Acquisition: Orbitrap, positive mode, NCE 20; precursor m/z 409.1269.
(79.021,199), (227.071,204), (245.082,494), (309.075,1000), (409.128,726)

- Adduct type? [M+Na]+
- Mass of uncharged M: 386.1366
- Formulas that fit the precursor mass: C14H20ClFN8O2 (-1.3 ppm), C17H18F4N4O2 (+2.8 ppm), C21H22O7 (+2.9 ppm); 63 CHNOPSFCl formulas within 5 ppm
- Give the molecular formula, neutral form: C21H22O7
- Ion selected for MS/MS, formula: C21H22NaO7+
- What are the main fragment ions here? 245.082 C14H13O4+; 227.071 C14H11O3+
- Identified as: Pteryxin
- Give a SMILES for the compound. CC=C(C)C(=O)OC1c2c(ccc3ccc(=O)oc23)OC(C)(C)C1OC(C)=O
